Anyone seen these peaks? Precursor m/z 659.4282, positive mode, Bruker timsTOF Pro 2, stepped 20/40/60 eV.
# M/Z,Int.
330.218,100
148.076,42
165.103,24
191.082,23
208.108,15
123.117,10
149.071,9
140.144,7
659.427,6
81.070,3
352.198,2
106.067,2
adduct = [2M+H]+
neutral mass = 329.2103
formula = C19H27N3O2
rdbe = 8
groups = amide, urea, benzene ring
smiles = C(NC(=O)NC(C)C1CC2CCC1C2)c1cccc(NC(C)=O)c1
